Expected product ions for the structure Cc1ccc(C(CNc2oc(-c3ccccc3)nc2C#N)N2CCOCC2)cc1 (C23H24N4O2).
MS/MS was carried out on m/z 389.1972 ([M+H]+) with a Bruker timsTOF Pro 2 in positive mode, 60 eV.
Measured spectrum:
88.076, 140 C4H10NO+
89.039, 275 C7H5+
105.034, 72
115.055, 138 C9H7+
117.070, 758 C9H9+
128.063, 84 C10H8+
129.071, 192 C10H9+
141.046, 999 C9H5N2+
144.082, 111 C10H10N+
169.040, 92 C10H5N2O+
CCS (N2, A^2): 200.4
